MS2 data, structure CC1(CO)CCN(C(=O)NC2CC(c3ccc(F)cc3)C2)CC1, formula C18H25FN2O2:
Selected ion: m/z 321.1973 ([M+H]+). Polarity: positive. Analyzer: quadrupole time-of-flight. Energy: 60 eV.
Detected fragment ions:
70.066 / 15.9
83.030 / 10.5
83.086 / 9.4
109.046 / 100.0
112.113 / 16.0
128.063 / 9.3
129.070 / 7.6
130.123 / 15.4
133.046 / 9.4
134.053 / 17.0
147.061 / 6.7
149.077 / 9.0
